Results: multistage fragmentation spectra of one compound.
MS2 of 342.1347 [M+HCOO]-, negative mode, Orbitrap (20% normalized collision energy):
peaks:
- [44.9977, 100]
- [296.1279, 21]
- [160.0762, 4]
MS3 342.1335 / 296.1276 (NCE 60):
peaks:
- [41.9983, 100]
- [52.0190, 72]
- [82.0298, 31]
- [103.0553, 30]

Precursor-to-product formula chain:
C19H20NO5-, minus CH2O2 gives C18H18NO3-
FORMULA: C18H19NO3
CLASS: Cinnamic acids and derivatives / Cinnamic acid amides
SMILES: COc1ccc(C(O)CNC(=O)C=Cc2ccccc2)cc1
NAME: (-)-aegeline
REPORTED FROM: Aegle marmelos, Zanthoxylum coriaceum, Zanthoxylum acuminatum
